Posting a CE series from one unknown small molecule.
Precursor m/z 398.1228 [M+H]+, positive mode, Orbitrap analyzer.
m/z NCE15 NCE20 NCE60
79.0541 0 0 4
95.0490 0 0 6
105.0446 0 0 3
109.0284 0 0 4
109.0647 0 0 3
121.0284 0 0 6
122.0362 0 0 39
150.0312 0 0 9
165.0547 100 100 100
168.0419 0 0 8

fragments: 165.0547 C9H9O3+, 122.0362 C7H6O2+
formula: C21H19NO7
smiles: c1(COC(=O)c2cccc(OC)c2OC)cc(-c2ccc3c(c2)OCCO3)on1
